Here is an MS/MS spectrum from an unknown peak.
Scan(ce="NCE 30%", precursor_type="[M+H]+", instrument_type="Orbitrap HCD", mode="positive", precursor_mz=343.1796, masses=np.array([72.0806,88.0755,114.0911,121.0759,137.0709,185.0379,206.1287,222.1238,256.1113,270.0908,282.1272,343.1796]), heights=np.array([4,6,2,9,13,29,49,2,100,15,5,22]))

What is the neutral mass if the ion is [M+H]+? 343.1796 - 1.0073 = 342.1723 Da.
Taking C15H26N4O3S from the 22 candidates at 5 ppm (-0.7 ppm error, RDBE 5).
Main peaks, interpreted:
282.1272 C13H20N3O2S+, loss of C2H7NO
270.0908 C11H16N3O3S+, loss of diethylamine (C4H11N)
256.1113 C11H18N3O2S+, loss of C4H9NO
206.1287 C11H16N3O+, loss of C4H11NO2S
185.0379 C7H9N2O2S+, loss of C8H18N2O
121.0759 C7H9N2+, loss of C8H18N2O3S
88.0755 C4H10NO+, loss of C11H17N3O2S
72.0806 C4H10N+, loss of C11H17N3O3S
Correct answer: CCN(CC)S(=O)(=O)c1ccc(N2CCN(CCO)CC2)nc1 with formula C15H26N4O3S
